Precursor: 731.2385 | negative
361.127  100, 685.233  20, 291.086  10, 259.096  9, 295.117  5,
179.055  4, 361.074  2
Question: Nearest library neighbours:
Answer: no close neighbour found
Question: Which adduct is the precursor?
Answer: [M+HCOO]-
Question: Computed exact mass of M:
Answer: 686.2422
Question: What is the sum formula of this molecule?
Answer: C31H42O17
Question: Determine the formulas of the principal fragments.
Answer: 685.233 C31H41O17-; 361.127 C19H21O7-; 295.117 C15H19O6-; 291.086 C15H15O6-; 259.096 C15H15O4-; 179.055 C6H11O6-
Question: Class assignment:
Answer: Lipids and lipid-like molecules > Prenol lipids > Terpene glycosides
Question: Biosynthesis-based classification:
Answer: Terpenoids > Monoterpenoids > Secoiridoid monoterpenoids
Question: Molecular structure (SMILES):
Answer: CC=C1C(OC2OC(COC3OC(CO)C(O)C(O)C3O)C(O)C(O)C2O)OC=C(C(=O)OC)C1CC(=O)OCCc1ccc(O)cc1
Question: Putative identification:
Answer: Excelside b
Question: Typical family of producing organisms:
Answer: Oleaceae
Question: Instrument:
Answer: Orbitrap ID-X
Question: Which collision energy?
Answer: 15% (normalized)
